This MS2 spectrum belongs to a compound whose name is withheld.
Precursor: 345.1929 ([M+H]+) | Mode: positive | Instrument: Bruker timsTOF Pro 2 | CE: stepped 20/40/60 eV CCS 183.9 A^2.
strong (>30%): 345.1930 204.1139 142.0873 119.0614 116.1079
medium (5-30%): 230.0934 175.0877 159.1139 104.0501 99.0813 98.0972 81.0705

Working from [M+H]+: M = 345.1929 - 1.0073 = 344.1856 Da.
41 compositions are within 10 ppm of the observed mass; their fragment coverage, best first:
C18H24N4O3 +2.3 ppm, 100%
C11H21FN10O2 +6.8 ppm, 100%
C9H26FN8O3P +2.0 ppm, 98%
C12H25N8O2P +5.3 ppm, 96%
Rather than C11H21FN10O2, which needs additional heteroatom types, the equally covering C18H24N4O3 is selected (+2.3 ppm, RDBE 9).
Formulas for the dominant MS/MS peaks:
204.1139 C11H14N3O+, loss of C7H11NO2
175.0877 C10H11N2O+, loss of C8H14N2O2
142.0873 C7H12NO2+, loss of C11H13N3O
119.0614 C7H7N2+, loss of C11H18N2O3
116.1079 C6H14NO+, loss of C12H11N3O2
98.0972 C6H12N+, loss of C12H13N3O3
81.0705 C6H9+, loss of C12H16N4O3
Fragment-to-structure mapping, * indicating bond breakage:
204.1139 *NCC(C)c1nc(-c2ccccc2)no1
175.0877 *C(C)c1nc(-c2ccccc2)no1
142.0873 *C(=O)N1CCC(C)C1CO
116.1079 *N1CCC(C)C1CO
Conclusion: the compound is CC(CNC(=O)N1CCC(C)C1CO)c1nc(-c2ccccc2)no1, formula C18H24N4O3.
